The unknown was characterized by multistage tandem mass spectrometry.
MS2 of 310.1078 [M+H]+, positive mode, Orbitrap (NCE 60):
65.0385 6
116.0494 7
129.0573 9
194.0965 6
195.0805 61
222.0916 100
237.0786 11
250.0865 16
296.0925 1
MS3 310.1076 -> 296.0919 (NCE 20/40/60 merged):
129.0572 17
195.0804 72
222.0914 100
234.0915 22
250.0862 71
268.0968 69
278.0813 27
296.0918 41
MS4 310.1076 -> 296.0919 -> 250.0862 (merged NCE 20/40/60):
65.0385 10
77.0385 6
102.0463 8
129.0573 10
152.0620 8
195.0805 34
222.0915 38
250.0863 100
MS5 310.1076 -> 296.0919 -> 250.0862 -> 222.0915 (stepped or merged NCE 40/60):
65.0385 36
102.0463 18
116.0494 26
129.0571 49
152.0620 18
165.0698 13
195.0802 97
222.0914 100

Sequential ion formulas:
C18H16NO4+ -(CH2)-> C17H14NO4+ -(CH2O2)-> C16H12NO2+ -(CO)-> C15H12NO+
1. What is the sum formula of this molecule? C18H15NO4
2. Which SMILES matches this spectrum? COC(=O)c1nc(C)c2cc(Oc3ccccc3)ccc2c1O
